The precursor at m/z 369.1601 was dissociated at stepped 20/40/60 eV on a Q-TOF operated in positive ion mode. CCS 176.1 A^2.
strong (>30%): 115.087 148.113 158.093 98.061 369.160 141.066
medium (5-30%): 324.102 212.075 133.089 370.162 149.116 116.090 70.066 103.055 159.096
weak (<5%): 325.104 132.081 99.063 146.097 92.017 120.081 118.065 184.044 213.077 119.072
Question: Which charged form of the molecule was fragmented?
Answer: [M+H]+
Question: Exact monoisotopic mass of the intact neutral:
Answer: 368.1518
Question: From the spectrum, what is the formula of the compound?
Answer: C16H24N4O4S
Question: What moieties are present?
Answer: lactam, sulfonamide, urea, benzene ring
Question: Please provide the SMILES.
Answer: CC(NC(=O)NCC1CCC(=O)N1)c1ccc(S(=O)(=O)N(C)C)cc1
